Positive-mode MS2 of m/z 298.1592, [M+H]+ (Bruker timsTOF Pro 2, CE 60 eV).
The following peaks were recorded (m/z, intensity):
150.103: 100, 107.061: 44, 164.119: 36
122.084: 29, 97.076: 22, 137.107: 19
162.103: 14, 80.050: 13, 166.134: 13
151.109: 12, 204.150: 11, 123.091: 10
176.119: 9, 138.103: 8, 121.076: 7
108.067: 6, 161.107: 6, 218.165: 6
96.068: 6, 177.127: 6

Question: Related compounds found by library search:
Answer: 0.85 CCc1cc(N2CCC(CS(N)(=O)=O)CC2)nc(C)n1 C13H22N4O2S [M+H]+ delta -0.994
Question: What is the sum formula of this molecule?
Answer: C14H23N3O2S
Question: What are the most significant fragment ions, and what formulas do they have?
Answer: 164.119 C9H14N3+; 150.103 C8H12N3+; 107.061 C6H7N2+
Question: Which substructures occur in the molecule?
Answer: sulfone; pyrimidine
Question: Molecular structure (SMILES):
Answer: O=S1(=O)CCN(c2cc(CC)nc(C)n2)CCC1(C)C
Question: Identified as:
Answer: 4-(6-ethyl-2-methylpyrimidin-4-yl)-7,7-dimethyl-1lambda6,4-thiazepane-1,1-dione
